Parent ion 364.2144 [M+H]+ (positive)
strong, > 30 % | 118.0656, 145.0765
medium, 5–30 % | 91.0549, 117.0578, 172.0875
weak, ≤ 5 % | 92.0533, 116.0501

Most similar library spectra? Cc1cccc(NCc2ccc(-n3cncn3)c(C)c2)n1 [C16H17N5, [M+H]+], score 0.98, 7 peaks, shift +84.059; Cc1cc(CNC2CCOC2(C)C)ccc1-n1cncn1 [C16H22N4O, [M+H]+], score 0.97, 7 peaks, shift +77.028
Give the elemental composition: C21H25N5O
Major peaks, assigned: 172.0875 C10H10N3+, 145.0765 C9H9N2+, 118.0656 C8H8N+, 117.0578 C8H7N+, 91.0549 C7H7+
Substructures: amide, aniline nitrogen, benzene ring
Annotation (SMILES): CCN(CC)C(=O)c1ccc(NCc2ccc(-n3cncn3)c(C)c2)cc1
What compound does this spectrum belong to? N,N-diethyl-4-({[3-methyl-4-(1H-1,2,4-triazol-1-yl)phenyl]methyl}amino)benzamide
Instrument: Bruker timsTOF Pro 2
Collision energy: 60 eV
Collision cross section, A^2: 184.6
